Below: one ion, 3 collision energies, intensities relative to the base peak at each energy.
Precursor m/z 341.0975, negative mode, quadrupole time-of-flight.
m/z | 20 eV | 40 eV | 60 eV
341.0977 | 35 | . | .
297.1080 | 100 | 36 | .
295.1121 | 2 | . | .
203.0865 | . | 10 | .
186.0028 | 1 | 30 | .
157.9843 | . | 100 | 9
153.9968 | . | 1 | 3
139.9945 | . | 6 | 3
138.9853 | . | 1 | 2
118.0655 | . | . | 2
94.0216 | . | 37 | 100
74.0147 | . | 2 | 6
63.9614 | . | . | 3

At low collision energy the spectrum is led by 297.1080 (C14H18FN2O2S-); at high energy, 94.0216 (C6H3F-) takes over.
{"adduct": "[M-H]-", "fragments": "297.1080 C14H18FN2O2S-, 186.0028 C7H5FNO2S-, 157.9843 C6H3FO2S-, 94.0216 C6H3F-", "formula": "C15H19FN2O4S", "smiles": "CN1CCC2(CC1)CCN2S(=O)(=O)c1ccc(C(=O)O)cc1F", "name": "3-fluoro-4-({7-methyl-1,7-diazaspiro[3.5]nonan-1-yl}sulfonyl)benzoic acid"}
